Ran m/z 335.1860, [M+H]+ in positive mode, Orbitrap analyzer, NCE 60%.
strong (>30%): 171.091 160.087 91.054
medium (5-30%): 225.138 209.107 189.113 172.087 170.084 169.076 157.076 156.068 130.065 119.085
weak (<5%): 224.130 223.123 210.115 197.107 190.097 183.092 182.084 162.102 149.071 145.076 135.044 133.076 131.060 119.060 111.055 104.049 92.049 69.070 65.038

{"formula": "C20H22N4O", "smiles": "CCC(C(=O)N1CCc2c(cnc3cc(C)nn23)C1)c1ccccc1"}
